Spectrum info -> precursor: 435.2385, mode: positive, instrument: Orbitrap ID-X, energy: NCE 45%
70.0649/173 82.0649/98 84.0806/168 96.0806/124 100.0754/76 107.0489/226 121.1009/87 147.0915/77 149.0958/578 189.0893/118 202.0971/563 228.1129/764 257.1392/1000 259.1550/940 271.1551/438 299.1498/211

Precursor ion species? [M+H]+. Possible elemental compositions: C22H34ClF3N2O (+0.1 ppm), C25H30N4O3 (-1.3 ppm), C24H38Cl2F2 (-1.5 ppm), C16H32FN8O3P (-1.6 ppm); 53 CHNOPSFCl formulas within 5 ppm. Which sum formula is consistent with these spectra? C25H30N4O3. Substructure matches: amide; benzene ring; piperidine. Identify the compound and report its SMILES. CC(C)c1ccc(OCC(=O)N2CCC(c3nn(C)c(=O)n3-c3ccccc3)CC2)cc1.
